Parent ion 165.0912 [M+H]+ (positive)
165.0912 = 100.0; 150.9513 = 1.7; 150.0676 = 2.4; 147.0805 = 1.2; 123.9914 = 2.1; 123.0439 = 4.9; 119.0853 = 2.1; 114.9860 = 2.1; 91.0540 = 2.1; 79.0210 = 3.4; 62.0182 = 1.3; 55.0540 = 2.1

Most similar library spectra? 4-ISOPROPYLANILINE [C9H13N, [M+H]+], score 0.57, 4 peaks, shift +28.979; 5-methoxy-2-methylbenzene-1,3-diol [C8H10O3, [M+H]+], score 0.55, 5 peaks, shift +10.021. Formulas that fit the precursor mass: C10H12O2 (+1.2 ppm). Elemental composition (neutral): C10H12O2. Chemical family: Hydrocarbon derivatives > Tropones > Tropolones. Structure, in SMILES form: c1(=O)cc(C(C)C)cccc1O. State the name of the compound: hinokitiol. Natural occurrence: Thujopsis dolabrata, Thuja plicata, Chamaecyparis obtusa, Hesperocyparis sargentii, among others. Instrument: Orbitrap ID-X. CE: 20% (normalized).
